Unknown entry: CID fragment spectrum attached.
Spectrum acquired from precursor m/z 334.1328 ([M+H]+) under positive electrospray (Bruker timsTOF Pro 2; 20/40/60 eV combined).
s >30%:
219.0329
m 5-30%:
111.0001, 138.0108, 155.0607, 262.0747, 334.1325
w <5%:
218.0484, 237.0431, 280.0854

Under [M+H]+, neutral M equals 334.1328 - 1.0073 = 333.1255 Da.
Taking C17H20ClN3O2 from the 55 candidates at 10 ppm (+3.4 ppm error, RDBE 9).
Fragment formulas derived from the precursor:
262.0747 C13H13ClN3O+, loss of C4H8O
219.0329 C11H8ClN2O+, loss of C6H13NO
218.0484 C11H9ClN3+, loss of C6H12O2
155.0607 C10H7N2+, loss of C7H14ClNO2
111.0001 C6H4Cl+, loss of C11H17N3O2
Fragment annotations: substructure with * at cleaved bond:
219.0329 *C(=O)c1nn(-c2ccccc2Cl)cc1C
155.0607 *c1ccccc1-n1cc(C)c(*)n1
111.0001 *c1ccccc1Cl
Candidate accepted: Cc1cn(-c2ccccc2Cl)nc1C(=O)N1CCOCCC1C, C17H20ClN3O2.
